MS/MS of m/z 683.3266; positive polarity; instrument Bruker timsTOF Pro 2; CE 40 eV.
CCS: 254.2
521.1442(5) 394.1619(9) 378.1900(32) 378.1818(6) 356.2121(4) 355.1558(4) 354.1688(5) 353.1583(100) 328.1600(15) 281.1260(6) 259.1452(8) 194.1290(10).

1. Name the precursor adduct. [2M+Na]+
2. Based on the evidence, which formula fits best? C17H22N4O3
3. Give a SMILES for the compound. CN1C(=O)CCC(CNC(=O)Cc2ccco2)C1c1nccn1C
